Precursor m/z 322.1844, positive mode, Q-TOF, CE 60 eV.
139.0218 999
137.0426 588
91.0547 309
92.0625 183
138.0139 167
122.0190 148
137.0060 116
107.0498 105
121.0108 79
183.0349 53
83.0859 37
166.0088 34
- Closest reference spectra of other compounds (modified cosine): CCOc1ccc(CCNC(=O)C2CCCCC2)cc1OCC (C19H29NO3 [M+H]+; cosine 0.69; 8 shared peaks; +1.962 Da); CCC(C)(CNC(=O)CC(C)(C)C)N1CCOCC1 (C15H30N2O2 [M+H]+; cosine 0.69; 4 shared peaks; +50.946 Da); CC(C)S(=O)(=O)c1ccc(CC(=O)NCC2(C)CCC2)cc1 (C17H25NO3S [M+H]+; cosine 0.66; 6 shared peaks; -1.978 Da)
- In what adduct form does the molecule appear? [M+H]+
- Formulas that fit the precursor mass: C11H27N7S2 (+0.6 ppm), C18H27NO2S (+2.7 ppm), C10H23N7O5 (+3.3 ppm), C13H25F2N5S (-8.6 ppm); 18 CHNOPSFCl formulas within 10 ppm
- Which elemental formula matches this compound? C18H27NO2S
- Assigned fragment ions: 139.0218 C7H7OS+; 138.0139 C7H6OS+; 137.0426 C8H9S+; 92.0625 C7H8+; 91.0547 C7H7+
- Is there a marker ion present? 91.0547 = benzyl/tropylium
- Functional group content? amide, benzene ring
- Annotation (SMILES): CS(=O)c1ccc(CC(=O)NCC2(C)CCCCCC2)cc1
